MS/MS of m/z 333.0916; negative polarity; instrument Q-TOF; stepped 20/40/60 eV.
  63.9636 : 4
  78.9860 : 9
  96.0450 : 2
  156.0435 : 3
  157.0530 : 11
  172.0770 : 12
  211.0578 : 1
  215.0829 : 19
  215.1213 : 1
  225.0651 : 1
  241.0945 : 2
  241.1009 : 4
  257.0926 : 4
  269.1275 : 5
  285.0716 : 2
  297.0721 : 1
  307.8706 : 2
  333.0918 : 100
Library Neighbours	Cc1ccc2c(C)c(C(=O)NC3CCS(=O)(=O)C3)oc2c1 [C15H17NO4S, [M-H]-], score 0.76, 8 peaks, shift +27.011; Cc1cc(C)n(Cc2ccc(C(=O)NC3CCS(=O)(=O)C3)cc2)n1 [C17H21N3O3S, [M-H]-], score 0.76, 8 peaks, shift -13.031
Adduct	[M-H]-
Candidate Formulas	C16H18N2O4S (+0.4 ppm), C9H18N8O2S2 (-1.6 ppm), C13H22ClF3O2S (+2.3 ppm), C22H13F3 (+5.8 ppm), C8H17ClF2N6O4 (+6.3 ppm); 85 CHNOPSFCl formulas within 10 ppm
Formula	C16H18N2O4S
Precursor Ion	C16H17N2O4S-
Neutral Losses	O2S (sulfur dioxide) to 269.1275
Smiles	COc1ccc2cc(C(=O)NC3CCS(=O)(=O)C3)c(C)nc2c1
